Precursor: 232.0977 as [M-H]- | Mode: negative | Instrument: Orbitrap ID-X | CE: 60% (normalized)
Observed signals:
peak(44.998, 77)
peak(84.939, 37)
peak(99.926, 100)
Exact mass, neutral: 233.1052
Which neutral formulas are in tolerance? C11H17F2NS (0.0 ppm), C13H15NO3 (-0.9 ppm), C8H16ClN5O (+2.7 ppm), C7H16N5O2P (+3.5 ppm), C8H15F4NO2 (+4.7 ppm); 6 CHNOPSFCl formulas within 5 ppm
Empirical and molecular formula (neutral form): C13H15NO3
Putative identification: 5-oxo-1-(1-phenylethyl)pyrrolidine-3-carboxylic acid
Compound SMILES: CC(c1ccccc1)N1CC(C(=O)O)CC1=O
